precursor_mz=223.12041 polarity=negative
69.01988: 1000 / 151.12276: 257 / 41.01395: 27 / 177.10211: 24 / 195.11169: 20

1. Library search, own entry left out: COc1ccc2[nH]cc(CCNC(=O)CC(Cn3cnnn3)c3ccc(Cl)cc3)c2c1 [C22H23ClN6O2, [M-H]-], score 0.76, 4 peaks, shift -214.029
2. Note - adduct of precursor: [M-H]-
3. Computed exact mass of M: 224.1273
4. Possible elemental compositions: C10H16N4O2 (+1.6 ppm), C7H17FN4O3 (-3.5 ppm)
5. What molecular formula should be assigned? C10H16N4O2
6. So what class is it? Tetrazoles
7. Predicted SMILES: O=C(O)CC1(Cn2cnnn2)CCCCC1
8. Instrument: Orbitrap ID-X
9. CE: 30% (normalized)
